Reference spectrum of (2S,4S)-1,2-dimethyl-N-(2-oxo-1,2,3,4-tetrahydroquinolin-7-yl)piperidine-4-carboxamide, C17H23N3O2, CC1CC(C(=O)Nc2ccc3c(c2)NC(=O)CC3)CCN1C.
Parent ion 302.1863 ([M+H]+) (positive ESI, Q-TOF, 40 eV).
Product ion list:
5-30%: [271.1448	83.0866	161.0718	107.0737	284.1762	213.1032]
>30%: [140.1078	112.1130]
